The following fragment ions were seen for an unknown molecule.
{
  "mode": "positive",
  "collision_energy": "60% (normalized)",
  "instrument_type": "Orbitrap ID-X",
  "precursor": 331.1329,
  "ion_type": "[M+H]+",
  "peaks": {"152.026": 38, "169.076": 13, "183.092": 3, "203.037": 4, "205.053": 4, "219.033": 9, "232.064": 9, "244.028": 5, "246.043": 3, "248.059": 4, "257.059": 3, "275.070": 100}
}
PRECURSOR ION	C17H20ClN4O+
FRAGMENTS	275.070 C13H12ClN4O+, 257.059 C13H10ClN4+, 244.028 C12H7ClN3O+
NEUTRAL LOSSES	C4H8 (butene) to 275.070
FORMULA	C17H19ClN4O
GROUPS	benzene ring, pyrazole, aryl chloride
SMILES	n1nc(C)c2c(C)n(-c3ccccc3Cl)nc2c1OCCCC
